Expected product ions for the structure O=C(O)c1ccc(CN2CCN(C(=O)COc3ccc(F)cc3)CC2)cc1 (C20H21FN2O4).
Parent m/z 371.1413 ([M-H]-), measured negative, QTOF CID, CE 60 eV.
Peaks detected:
pk 75.024 4 <C6H3-> | pk 91.019 4 <C6H3O-> | pk 95.030 49 <C6H4F-> | pk 103.019 11 <C7H3O-> |
pk 110.017 10 <C6H3FO-> | pk 110.042 12 | pk 111.025 100 <C6H4FO-> | pk 118.067 3 |
pk 123.025 23 <C7H4FO-> | pk 131.013 9 <C8H3O2-> | pk 136.057 4 <C8H7FN-> | pk 137.041 2 <C8H6FO-> |
pk 151.021 40 <C8H4FO2-> | pk 160.040 3 <C9H6NO2->
